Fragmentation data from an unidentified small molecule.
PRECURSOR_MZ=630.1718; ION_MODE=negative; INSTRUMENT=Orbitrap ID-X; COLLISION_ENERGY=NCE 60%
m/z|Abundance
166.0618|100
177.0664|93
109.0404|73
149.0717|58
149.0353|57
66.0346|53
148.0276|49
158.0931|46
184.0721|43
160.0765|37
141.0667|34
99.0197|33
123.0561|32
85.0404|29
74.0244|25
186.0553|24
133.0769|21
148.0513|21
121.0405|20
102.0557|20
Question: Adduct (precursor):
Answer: [M+HCOO]-
Question: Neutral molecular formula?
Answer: C25H33Cl2N5O7
Question: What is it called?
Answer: Astin A
Question: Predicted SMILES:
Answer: c1(C2CC(=O)NC(C(C)O)C(=O)N3CC(Cl)C(Cl)C3C(=O)NC(CC)C(=O)NC(CO)C(=O)N2)ccccc1
